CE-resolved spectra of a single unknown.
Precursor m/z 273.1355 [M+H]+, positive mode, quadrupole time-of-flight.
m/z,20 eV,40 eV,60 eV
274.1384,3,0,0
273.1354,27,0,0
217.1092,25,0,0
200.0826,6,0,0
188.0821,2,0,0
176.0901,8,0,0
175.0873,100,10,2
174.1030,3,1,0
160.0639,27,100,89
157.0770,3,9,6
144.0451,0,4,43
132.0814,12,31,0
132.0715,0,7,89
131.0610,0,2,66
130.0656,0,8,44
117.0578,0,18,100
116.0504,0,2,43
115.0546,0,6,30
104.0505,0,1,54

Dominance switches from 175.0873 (C10H11N2O+) to 117.0578 (C8H7N+) across the collision energy range.
Elemental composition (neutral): C14H16N4O2. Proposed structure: CCc1nc(CNc2cccc3c2CCNC3=O)no1.
